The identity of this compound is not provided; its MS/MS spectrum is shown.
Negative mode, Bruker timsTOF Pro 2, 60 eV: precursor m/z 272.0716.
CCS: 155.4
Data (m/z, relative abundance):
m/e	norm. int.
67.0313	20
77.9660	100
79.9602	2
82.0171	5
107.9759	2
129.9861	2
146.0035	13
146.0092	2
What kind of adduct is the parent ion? [M-H]-. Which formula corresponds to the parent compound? C10H15N3O4S. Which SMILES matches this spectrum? O=C(O)C1(CNS(=O)(=O)c2c[nH]cn2)CCCC1. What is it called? 1-[(1H-imidazole-4-sulfonamido)methyl]cyclopentane-1-carboxylic acid.
